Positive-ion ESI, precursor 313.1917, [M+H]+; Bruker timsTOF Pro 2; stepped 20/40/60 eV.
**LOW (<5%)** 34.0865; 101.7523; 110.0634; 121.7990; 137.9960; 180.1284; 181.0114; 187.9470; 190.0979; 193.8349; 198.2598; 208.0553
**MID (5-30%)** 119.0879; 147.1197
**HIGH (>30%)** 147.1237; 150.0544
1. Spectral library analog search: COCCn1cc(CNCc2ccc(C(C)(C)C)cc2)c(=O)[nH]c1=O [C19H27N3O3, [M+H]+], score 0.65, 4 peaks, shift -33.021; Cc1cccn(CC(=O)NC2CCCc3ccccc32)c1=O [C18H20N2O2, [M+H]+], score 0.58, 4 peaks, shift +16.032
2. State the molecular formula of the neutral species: C19H24N2O2
3. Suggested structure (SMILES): CCc1ccc(C(C)(C)NC(=O)Cn2ccc(C)cc2=O)cc1
